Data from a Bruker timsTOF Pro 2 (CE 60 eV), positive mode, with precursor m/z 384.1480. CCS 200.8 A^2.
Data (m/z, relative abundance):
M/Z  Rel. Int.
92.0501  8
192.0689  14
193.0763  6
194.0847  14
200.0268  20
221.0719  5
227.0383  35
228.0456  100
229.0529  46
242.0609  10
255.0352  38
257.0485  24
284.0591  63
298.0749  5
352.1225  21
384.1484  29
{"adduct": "[M+H]+", "formula": "C21H22ClN3O2", "smiles": "CC1(C)CN(C(=O)c2ccc3ncn(-c4ccc(Cl)cc4)c3c2)CCC1O"}
